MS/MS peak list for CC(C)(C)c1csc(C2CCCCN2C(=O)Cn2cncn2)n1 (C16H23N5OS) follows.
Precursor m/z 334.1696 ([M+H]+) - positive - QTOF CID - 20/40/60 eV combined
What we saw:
<peaks>
70.065 84;
84.081 94;
110.035 57;
142.069 89;
154.069 59;
166.069 65;
179.088 89;
192.084 70;
193.098 81;
208.115 160;
265.137 95;
334.170 999
</peaks>
Ion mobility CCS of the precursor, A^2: 173.6
